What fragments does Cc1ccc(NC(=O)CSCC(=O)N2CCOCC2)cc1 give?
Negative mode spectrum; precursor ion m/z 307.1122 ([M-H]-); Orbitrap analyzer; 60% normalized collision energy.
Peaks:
# peak_mz	int	ion
106.066	1.00	C7H8N-
41.003	0.56	C2HO-
86.990	0.11	C3H3OS-
58.996	0.06	C2H3S-
71.013	0.03	C3H3O2-
160.076	0.03
59.013	0.02
144.045	0.02
